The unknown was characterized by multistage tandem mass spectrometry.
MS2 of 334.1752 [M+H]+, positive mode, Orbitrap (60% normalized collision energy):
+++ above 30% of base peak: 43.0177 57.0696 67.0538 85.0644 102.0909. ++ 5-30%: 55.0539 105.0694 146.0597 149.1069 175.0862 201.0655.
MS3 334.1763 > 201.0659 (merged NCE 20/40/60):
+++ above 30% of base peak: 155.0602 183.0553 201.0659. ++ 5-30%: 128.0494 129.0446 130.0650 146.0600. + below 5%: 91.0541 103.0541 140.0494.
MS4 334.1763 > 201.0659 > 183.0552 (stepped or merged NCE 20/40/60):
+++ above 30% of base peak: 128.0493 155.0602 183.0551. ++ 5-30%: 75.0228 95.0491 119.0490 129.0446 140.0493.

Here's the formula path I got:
C17H24N3O4+ -(C6H15NO2)-> C11H9N2O2+ -(H2O)-> C11H7N2O+
{"formula": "C17H23N3O4", "smiles": "COC(=O)N1CCc2ccc(NC(=O)NC3CCOCC3)cc2C1"}
